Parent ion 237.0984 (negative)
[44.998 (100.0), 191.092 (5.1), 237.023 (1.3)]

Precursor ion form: [M+HCOO]-
If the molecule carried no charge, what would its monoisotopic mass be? 192.0998
From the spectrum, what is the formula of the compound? C8H16O5
Formula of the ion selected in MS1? C9H17O7-
From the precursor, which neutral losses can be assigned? CH2O2 (formic acid from the adduct) to 191.092
How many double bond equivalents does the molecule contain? 1
Identify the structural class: Organooxygen compounds / Carbohydrates and carbohydrate conjugates
Functional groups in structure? alcohol
Title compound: Pro-xylane
Putative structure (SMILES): CC(O)CC1OCC(O)C(O)C1O
Which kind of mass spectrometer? Orbitrap ID-X
CE: NCE 20
